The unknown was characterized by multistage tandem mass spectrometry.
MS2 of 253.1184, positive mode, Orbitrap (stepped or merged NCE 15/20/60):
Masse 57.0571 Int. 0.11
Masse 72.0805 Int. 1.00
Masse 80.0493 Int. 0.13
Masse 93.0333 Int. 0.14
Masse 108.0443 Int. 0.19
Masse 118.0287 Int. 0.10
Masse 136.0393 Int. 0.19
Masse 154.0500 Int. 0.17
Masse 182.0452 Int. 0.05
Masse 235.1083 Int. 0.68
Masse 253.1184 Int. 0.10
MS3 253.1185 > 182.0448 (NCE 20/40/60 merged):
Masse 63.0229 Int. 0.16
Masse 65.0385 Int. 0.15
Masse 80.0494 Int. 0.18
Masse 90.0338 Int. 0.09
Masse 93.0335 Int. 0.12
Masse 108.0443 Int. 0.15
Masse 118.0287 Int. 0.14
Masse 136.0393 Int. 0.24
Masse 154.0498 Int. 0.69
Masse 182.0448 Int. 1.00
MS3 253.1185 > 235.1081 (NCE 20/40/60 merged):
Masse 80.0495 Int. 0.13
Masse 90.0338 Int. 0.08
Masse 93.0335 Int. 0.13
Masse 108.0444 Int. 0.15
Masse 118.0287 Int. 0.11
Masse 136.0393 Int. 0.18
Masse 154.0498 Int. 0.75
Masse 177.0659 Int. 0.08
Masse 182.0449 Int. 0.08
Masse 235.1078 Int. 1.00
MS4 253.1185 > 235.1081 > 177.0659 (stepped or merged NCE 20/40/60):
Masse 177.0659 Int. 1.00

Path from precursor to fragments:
C12H17N2O4+ -(H2O)-> C12H15N2O3+ -(C3H6O)-> C9H9N2O2+
In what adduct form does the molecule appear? [M+H]+
What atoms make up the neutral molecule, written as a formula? C12H16N2O4
Structure, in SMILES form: Cc1nc(C(=O)N(C)CC(C)O)ccc1C(=O)O
